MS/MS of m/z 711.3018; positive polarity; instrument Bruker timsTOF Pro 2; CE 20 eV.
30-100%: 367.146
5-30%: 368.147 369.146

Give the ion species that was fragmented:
[2M+Na]+
MolecularFormula:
C19H24N2O2S
